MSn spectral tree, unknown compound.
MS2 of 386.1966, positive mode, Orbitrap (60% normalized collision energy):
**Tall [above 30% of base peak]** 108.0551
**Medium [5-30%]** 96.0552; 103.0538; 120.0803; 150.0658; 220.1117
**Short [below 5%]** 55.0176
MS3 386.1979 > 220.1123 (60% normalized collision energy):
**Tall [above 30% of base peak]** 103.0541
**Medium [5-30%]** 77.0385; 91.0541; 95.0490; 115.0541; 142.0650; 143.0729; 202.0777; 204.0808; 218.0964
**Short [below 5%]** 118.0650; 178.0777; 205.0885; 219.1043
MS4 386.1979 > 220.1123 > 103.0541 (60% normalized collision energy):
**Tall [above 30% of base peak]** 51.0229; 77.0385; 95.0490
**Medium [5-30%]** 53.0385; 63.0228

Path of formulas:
C23H24N5O+ -(C7H10N4O)-> C16H14N+ -(C8H7N)-> C8H7+
- Ionization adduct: [M+H]+
- Formula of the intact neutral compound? C23H23N5O
- Give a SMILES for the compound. O=C(CCNc1ncccn1)NCC(c1ccccc1)c1c[nH]c2ccccc12
